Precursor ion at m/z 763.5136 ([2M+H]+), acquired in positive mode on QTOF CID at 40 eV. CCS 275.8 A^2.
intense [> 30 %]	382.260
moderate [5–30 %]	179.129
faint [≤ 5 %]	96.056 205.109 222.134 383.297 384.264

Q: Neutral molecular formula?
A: C22H31N5O
Q: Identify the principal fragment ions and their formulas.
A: 382.260 C22H32N5O+, 205.109 C10H13N4O+, 179.129 C9H15N4+
Q: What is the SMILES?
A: CCCC(CCc1ccccc1)NC(=O)N1CCC(Nc2cccnn2)CC1
Q: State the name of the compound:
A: N-(1-phenylhexan-3-yl)-4-[(pyridazin-3-yl)amino]piperidine-1-carboxamide
